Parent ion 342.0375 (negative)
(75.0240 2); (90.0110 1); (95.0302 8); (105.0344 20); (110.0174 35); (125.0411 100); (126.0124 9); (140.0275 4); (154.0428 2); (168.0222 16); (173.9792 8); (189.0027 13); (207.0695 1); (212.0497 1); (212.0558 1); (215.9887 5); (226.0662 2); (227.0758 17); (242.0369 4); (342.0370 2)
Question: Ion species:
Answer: [M-H]-
Question: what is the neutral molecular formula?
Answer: C15H15ClFNO3S
Question: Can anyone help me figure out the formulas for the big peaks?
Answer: 215.9887 C8H7ClNO2S-, 189.0027 C7H6FO3S-, 140.0275 C7H7ClN-, 125.0411 C7H6FO-, 105.0344 C7H5O-, 95.0302 C6H4F-
Question: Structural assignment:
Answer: COc1ccc(S(=O)(=O)Nc2c(C)cc(Cl)cc2C)c(F)c1
Question: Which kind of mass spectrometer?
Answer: Bruker timsTOF Pro 2
Question: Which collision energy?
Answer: 40 eV
Question: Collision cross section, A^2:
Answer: 173.5
